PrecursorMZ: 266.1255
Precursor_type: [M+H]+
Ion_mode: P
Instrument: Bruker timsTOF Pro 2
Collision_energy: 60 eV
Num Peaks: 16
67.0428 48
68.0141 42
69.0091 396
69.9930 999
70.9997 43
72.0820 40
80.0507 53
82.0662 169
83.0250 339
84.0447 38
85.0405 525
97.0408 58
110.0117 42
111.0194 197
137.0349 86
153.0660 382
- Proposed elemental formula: C11H15N5O3
- Substructures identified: urea
- Structure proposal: Cc1noc(CNC(=O)Nc2cc(C(C)C)on2)n1
